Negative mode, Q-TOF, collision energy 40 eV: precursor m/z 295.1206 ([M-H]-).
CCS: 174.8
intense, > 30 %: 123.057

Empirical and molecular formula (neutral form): C16H16N4O2. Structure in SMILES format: Cc1ncn(CCC(=O)Nc2cccc(C#N)c2)c(=O)c1C. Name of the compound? N-(3-cyanophenyl)-3-(4,5-dimethyl-6-oxo-1,6-dihydropyrimidin-1-yl)propanamide.
